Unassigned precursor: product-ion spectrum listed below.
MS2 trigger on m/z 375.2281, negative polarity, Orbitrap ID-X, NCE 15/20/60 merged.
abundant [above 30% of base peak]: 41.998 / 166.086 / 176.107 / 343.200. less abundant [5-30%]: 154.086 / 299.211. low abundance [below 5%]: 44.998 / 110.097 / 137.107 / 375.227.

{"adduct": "[M-H]-", "formula": "C21H32N2O4", "smiles": "COC(=O)C(CC(C)C)NC(=O)CCNC(=O)c1ccc(C(C)(C)C)cc1"}
